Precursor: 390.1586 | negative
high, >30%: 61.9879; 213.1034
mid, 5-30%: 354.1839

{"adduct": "[M+Cl]-", "formula": "C20H25N3O3", "smiles": "Cc1cccc(Oc2ccc(NC(=O)NC3(C)CCOCC3)cn2)c1C", "instrument": "Orbitrap ID-X", "collision_energy": "NCE 30%"}
